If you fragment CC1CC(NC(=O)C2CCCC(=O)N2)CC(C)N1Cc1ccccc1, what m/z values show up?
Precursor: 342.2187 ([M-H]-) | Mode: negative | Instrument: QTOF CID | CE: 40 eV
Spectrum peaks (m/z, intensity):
<mz_array>96.0453 98.0590 123.0552 141.0679 167.0814 209.1328 237.0652 312.1999 342.2192</mz_array>
<intensity_array>0.50 0.26 0.08 0.47 0.92 0.06 0.03 0.07 1.00</intensity_array>
CCS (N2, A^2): 197.4
